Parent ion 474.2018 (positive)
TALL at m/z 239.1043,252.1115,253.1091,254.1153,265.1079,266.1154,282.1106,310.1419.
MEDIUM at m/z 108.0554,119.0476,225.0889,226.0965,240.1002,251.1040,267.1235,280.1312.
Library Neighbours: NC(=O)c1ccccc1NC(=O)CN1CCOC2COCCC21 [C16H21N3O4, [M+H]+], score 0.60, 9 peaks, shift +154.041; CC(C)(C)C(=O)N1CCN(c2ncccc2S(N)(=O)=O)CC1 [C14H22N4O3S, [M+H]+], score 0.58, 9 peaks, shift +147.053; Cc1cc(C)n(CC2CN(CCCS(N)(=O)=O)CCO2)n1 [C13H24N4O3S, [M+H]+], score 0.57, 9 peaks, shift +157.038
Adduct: [M+H]+
Neutral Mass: 473.1958
Candidate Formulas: C17H25F2N9O5 (-0.3 ppm), C13H29F5N7O4P (+1.4 ppm), C20H27N9O3S (-2.6 ppm), C14H31F4N5O6S (+3.0 ppm), C23H23N9O3 (+4.5 ppm); 106 CHNOPSFCl formulas within 5 ppm
Formula: C20H27N9O3S
Precursor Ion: C20H28N9O3S+
Smiles: c1nc(N)ncc1-c1cn2cc(CN3CCN(S(C)(=O)=O)CC3)nc2c(N2CCOCC2)n1
Instrument: Orbitrap ID-X
Collision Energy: NCE 60%
